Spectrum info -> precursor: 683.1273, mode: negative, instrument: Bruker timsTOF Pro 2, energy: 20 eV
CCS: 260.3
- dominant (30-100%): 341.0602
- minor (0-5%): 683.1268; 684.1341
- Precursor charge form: [2M-H]-
- Anyone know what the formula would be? C17H14N2O4S
- Which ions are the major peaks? 341.0602 C17H13N2O4S-
- IHD? 12
